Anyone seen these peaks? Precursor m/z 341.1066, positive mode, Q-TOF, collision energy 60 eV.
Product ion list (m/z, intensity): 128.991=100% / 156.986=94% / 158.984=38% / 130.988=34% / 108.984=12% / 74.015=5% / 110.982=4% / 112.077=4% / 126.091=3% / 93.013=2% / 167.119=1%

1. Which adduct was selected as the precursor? [M+H]+
2. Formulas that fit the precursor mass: C16H18ClFN2O3 (+1.0 ppm), C9H20F3N2O6P (-5.2 ppm), C9H21ClN8S2 (-7.6 ppm), C13H17F4N2O2P (+8.7 ppm); 85 CHNOPSFCl formulas within 10 ppm
3. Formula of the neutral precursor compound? C16H18ClFN2O3
4. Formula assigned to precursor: C16H19ClFN2O3+
5. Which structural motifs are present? amide; benzene ring; piperidine; morpholine; aryl fluoride; aryl chloride
6. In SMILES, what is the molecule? CC(=O)N1CCOC2CCN(C(=O)c3cccc(F)c3Cl)CC21
